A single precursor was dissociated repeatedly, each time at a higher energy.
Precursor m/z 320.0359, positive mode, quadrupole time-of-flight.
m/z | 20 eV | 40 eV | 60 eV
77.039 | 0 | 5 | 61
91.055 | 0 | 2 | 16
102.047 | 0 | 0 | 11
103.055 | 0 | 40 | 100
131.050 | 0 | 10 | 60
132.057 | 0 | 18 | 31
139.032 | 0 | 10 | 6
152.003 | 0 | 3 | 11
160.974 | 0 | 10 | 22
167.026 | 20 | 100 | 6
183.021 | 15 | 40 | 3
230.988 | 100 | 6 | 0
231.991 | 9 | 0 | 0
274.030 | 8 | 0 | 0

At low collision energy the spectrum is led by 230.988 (C9H8ClO3S+); at high energy, 103.055 (C8H7+) takes over.
1. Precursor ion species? [M+H]+
2. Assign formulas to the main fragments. 230.988 C9H8ClO3S+, 167.026 C9H8ClO+, 139.032 C8H8Cl+, 131.050 C9H7O+, 103.055 C8H7+, 102.047 C8H6+, 91.055 C7H7+, 77.039 C6H5+
3. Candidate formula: C12H14ClNO5S
4. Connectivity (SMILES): c12c(Cl)cc(S(=O)(=O)N(C)CC(=O)O)cc1CC(C)O2
5. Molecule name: 2-(N-methyl-7-chloro-2-methyl-2,3-dihydro-1-benzofuran-5-sulfonamido)acetic acid
